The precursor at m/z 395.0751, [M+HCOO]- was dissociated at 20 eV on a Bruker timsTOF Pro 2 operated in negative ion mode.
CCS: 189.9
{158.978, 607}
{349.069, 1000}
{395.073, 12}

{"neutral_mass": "350.0764", "formula": "C15H18Cl2F2N2O", "fragments": "349.069 C15H17Cl2F2N2O-", "smiles": "c1(CC(=O)NC2CCN(CC(F)F)CC2)ccc(Cl)c(Cl)c1"}
